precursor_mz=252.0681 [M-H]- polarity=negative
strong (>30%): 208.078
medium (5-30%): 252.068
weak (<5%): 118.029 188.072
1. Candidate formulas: C12H12FNO4 (+1.3 ppm), C9H17Cl2N3O (+2.0 ppm), C7H16ClN5OS (-4.1 ppm), C7H15N3O5S (+8.4 ppm), C10H12ClN5O (+9.2 ppm); 20 CHNOPSFCl formulas within 10 ppm
2. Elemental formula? C12H12FNO4
3. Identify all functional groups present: carboxylic acid; amide; benzene ring; aryl fluoride
4. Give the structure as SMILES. O=C(O)c1ccc(F)c(NC(=O)C2CCCO2)c1
5. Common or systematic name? 4-fluoro-3-[(2S)-oxolane-2-amido]benzoic acid
6. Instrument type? Bruker timsTOF Pro 2
7. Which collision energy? 20 eV
8. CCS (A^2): 161.8
